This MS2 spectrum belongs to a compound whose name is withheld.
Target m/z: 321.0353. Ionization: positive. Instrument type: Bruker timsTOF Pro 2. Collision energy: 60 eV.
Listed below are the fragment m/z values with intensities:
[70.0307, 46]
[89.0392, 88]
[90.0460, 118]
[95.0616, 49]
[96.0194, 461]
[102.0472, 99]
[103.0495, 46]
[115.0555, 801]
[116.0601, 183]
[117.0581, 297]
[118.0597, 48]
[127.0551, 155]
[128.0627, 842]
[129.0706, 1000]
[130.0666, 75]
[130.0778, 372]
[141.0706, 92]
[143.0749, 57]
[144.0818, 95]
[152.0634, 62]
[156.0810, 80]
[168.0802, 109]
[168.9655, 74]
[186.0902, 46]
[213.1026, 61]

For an [M+H]+ ion, the uncharged species has mass 321.0353 - 1.0073 = 320.0280 Da.
The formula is C13H13BrN4O (+2.3 ppm, RDBE 9).
Top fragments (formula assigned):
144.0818 C10H10N+, loss of C3H4BrN3O
129.0706 C10H9+, loss of C3H5BrN4O
128.0627 C10H8+, loss of C3H6BrN4O
127.0551 C10H7+, loss of C3H7BrN4O
115.0555 C9H7+, loss of C4H7BrN4O
102.0472 C8H6+, loss of C5H8BrN4O
96.0194 C3H2N3O+, loss of C10H12BrN
90.0460 C7H6+, loss of C6H8BrN4O
89.0392 C7H5+, loss of C6H9BrN4O
Spectrum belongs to 4-[2-(3-bromophenyl)pyrrolidine-1-carbonyl]-1H-1,2,3-triazole (C13H13BrN4O); structure given as O=C(c1c[nH]nn1)N1CCCC1c1cccc(Br)c1.
